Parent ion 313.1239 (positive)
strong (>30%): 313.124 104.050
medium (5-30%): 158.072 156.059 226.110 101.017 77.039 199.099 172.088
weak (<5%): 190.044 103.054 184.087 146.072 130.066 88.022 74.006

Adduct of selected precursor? [M+H]+. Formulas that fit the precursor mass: C15H16N6S (+2.9 ppm), C10H22FN4O2PS (-6.0 ppm), C17H16F4O (+9.3 ppm); 48 CHNOPSFCl formulas within 10 ppm. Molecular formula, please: C15H16N6S. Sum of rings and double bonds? 11. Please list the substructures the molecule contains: benzene ring. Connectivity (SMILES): C1Cn2c(nnc2-c2ccccc2)CN1c1nc(CC)ns1. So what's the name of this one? 3-ethyl-5-{3-phenyl-5H,6H,7H,8H-[1,2,4]triazolo[4,3-a]pyrazin-7-yl}-1,2,4-thiadiazole. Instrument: Bruker timsTOF Pro 2. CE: stepped 20/40/60 eV. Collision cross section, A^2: 176.0.
